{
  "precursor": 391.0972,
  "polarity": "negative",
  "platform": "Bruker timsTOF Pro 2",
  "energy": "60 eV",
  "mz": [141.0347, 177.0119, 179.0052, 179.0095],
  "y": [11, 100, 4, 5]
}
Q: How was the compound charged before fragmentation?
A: [M-H]-
Q: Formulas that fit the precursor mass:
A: C21H17ClN4O2 (+1.2 ppm), C19H21FN2O2S2 (+4.2 ppm), C15H24N2O6S2 (-7.9 ppm); 179 CHNOPSFCl formulas within 10 ppm
Q: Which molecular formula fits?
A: C21H17ClN4O2
Q: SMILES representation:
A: c1(-c2nncn2C)cccc(NC(=O)COc2ccc(Cl)c3ccccc23)c1
Q: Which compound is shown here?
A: 2-[(4-chloronaphthalen-1-yl)oxy]-N-[3-(4-methyl-4H-1,2,4-triazol-3-yl)phenyl]acetamide
